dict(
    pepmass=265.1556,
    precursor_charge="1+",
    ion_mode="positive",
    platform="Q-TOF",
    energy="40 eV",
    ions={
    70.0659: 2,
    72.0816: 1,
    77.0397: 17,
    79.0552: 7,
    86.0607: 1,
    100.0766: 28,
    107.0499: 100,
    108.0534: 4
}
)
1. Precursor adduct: [M+H]+
2. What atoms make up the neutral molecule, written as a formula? C14H20N2O3
3. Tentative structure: O1CCN(C)CC1C(=O)N(C)Cc1cccc(O)c1
4. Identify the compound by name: N-[(3-hydroxyphenyl)methyl]-N,4-dimethylmorpholine-2-carboxamide
